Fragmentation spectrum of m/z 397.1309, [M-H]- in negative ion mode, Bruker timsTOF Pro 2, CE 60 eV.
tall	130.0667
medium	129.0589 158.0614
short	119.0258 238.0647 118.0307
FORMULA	C23H18N4O3
SMILES	Cc1ccc(-c2ocnc2C(=O)Nc2cccc(C(=O)Nc3ccccn3)c2)cc1
